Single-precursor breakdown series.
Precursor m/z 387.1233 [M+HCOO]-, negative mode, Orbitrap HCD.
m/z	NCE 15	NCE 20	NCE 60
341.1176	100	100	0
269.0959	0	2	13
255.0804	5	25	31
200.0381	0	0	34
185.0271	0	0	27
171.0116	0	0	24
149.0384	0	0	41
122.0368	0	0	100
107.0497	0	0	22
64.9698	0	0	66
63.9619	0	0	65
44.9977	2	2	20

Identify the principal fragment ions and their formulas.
341.1176 C15H21N2O5S-, 269.0959 C12H17N2O3S-, 255.0804 C11H15N2O3S-, 200.0381 C8H10NO3S-, 185.0271 C8H9O3S-, 171.0116 C7H7O3S-, 149.0384 C4H9N2O2S-, 107.0497 C7H7O-
Based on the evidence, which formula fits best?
C15H22N2O5S
Resolved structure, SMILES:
COc1ccc(C)cc1S(=O)(=O)N1CCN(CCC(=O)O)CC1
